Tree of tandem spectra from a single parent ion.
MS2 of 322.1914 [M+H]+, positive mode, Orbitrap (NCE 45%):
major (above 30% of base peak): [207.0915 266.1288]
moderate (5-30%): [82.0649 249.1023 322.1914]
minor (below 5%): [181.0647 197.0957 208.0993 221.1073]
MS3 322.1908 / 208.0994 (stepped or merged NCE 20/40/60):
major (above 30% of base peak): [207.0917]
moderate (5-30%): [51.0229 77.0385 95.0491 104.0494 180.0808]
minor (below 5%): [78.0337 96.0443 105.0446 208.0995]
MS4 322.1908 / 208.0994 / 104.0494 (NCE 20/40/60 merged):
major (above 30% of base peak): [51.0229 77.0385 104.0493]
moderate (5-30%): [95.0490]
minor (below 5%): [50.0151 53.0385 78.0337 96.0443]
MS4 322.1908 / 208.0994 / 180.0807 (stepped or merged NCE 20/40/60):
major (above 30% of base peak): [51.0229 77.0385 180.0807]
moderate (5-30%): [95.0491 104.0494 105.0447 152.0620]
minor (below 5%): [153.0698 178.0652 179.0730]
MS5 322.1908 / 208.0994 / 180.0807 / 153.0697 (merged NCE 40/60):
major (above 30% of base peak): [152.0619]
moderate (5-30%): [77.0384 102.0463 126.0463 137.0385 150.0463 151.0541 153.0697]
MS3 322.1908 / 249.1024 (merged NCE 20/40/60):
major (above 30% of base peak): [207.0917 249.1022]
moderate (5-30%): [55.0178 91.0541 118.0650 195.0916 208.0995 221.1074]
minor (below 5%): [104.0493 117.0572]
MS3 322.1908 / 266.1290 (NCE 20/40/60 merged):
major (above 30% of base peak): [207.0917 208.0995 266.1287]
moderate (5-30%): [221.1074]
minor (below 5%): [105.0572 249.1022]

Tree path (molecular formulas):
C20H24N3O+, minus C6H12NO gives C14H12N2+, minus CH2N gives C13H10N+, minus CHN gives C12H9+
C20H24N3O+, minus C4H11N gives C16H13N2O+
C20H24N3O+, minus C4H8 gives C16H16N3O+
Q: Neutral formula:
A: C20H23N3O
Q: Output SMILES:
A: CC(C)(C)NC(=O)CCc1ccc2nc(-c3ccccc3)[nH]c2c1
